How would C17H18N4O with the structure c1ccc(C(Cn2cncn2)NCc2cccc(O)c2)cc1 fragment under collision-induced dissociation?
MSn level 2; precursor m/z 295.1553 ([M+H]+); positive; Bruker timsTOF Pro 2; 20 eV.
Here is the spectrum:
```text
m/z:103.0550; I:25
m/z:107.0499; I:77
m/z:118.0664; I:2
m/z:120.0814; I:9
m/z:124.0764; I:3
m/z:172.0873; I:100
m/z:176.0826; I:41
m/z:209.0970; I:14
m/z:226.1232; I:30
m/z:278.1292; I:2
m/z:295.1562; I:47
```
Collision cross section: 170.9
